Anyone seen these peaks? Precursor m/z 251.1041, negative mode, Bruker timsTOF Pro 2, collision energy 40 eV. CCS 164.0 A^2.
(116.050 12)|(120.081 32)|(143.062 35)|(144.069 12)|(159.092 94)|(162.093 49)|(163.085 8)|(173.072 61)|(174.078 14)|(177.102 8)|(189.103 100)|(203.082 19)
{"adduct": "[M-H]-", "neutral_mass": "252.1110", "formula": "C12H16N2O4", "fragments": "189.103 C11H13N2O-; 173.072 C10H9N2O-; 162.093 C10H12NO-; 159.092 C10H11N2-; 143.062 C9H7N2-", "groups": "carboxylic acid, amide, alcohol, aniline nitrogen, benzene ring", "smiles": "CN(C)c1cccc(C(=O)NC(CO)C(=O)O)c1"}
